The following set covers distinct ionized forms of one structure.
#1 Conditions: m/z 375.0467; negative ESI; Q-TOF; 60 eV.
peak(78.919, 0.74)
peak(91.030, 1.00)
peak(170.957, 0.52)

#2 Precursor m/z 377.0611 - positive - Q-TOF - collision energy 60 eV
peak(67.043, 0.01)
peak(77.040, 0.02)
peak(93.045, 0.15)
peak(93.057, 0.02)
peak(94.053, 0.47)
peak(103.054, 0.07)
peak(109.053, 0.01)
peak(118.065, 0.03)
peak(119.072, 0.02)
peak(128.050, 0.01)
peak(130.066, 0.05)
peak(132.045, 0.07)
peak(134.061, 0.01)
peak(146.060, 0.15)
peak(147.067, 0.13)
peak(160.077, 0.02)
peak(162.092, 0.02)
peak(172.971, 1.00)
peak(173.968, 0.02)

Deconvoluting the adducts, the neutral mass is 376.0540 from 375.0467 as [M-H]-; 376.0538 from 377.0611 as [M+H]+.
FORMULA	C16H17BrN4O2
FRAGMENTS	from the [M+H]+ precursor, 172.971 C5H6BrN2+; 146.060 C9H8NO+; 132.045 C8H6NO+; 94.053 C5H6N2+; 93.045 C5H5N2+
SMILES	COc1ccc(C(NC(=O)Nc2ccncc2Br)C2CC2)cn1
